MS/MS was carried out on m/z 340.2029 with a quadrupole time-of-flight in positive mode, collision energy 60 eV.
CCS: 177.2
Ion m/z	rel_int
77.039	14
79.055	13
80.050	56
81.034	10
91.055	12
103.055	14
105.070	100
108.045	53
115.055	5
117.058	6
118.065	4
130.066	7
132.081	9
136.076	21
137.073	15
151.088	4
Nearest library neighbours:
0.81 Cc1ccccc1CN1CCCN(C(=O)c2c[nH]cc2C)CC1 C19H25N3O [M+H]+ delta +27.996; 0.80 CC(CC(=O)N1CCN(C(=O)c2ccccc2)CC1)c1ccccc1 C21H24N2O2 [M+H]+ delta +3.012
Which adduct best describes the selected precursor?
[M+H]+
Which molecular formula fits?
C20H25N3O2
Can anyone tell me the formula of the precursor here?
C20H26N3O2+
Give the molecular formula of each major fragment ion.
137.073 C7H9N2O+; 136.076 C8H10NO+; 108.045 C6H6NO+; 105.070 C8H9+; 80.050 C5H6N+
Marker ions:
91.055 = benzyl/tropylium, 77.039 = phenyl
Structure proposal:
CCOc1cccc(CN2CCCNC(=O)C2Cc2ccccc2)n1
